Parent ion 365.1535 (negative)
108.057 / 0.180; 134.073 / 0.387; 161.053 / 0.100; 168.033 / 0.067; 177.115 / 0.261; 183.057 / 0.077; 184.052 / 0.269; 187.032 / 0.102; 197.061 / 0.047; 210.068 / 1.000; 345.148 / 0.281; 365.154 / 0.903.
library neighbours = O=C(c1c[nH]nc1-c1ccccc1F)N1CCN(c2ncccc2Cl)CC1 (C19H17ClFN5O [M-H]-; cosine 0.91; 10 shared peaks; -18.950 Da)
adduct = [M-H]-
formula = C19H19FN6O
fragments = 345.148 C19H17N6O-, 210.068 C12H8N3O-, 134.073 C7H8N3-
groups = amide, benzene ring, piperazine, pyrazole, pyrimidine, aryl fluoride
name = 4-{4-[3-(2-fluorophenyl)-1H-pyrazole-4-carbonyl]piperazin-1-yl}-2-methylpyrimidine
smiles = Cc1nccc(N2CCN(C(=O)c3c[nH]nc3-c3ccccc3F)CC2)n1
instrument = Bruker timsTOF Pro 2
collision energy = 40 eV
ccs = 190.9
